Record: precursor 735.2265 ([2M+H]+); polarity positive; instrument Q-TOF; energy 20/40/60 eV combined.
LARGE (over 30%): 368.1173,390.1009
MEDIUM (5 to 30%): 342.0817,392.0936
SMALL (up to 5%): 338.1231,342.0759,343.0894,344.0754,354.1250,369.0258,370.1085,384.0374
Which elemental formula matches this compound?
C18H17N5O2S
IHD?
13
